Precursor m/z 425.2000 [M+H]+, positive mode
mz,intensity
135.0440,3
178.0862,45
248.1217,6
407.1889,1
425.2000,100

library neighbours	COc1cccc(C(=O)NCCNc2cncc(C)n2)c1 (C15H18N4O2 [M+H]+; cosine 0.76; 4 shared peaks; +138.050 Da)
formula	C23H28N4O2S
precursor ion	C23H29N4O2S+
fragments	248.1217 C13H18N3S+; 178.0862 C10H12NO2+; 135.0440 C8H7O2+
rdbe	12
smiles	COc1ccc(C(=O)NCCN2CCN(c3nc4c(C)c(C)ccc4s3)CC2)cc1
instrument	Orbitrap ID-X
collision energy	NCE 20
